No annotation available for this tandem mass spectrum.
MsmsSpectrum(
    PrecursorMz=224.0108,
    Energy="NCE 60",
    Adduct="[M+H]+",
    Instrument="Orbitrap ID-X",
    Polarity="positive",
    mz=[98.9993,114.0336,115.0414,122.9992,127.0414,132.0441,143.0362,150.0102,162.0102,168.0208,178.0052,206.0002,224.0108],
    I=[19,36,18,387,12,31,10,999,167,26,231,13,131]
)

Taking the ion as [M+H]+, the neutral mass is 224.0108 - 1.0073 = 223.0035 Da.
Note: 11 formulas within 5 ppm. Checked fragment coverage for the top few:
C9H6NO4P +0.4 ppm, 100%
C10H6ClNO3 -0.4 ppm, 100%
C8H8ClF2NS +0.5 ppm, 21%
C6H7FNO5P -4.8 ppm, 21%
NOTE: C10H6ClNO3 and C9H6NO4P tie on coverage -> reporting C10H6ClNO3 (-0.4 ppm, RDBE 8)
Taking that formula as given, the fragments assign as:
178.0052 C9H5ClNO+, loss of formic acid (or H2O + CO) (CH2O2)
162.0102 C9H5ClN+, loss of CH2O3
150.0102 C8H5ClN+, loss of C2H2O3
114.0336 C8H4N+, loss of C2H3ClO3
Observed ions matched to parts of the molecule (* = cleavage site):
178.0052 *c1c[nH]c2ccc(Cl)cc2c1=O
Structure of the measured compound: 6-Chloro-4-hydroxyquinoline-3-carboxylic acid, C10H6ClNO3, O=C(O)c1c[nH]c2ccc(Cl)cc2c1=O.
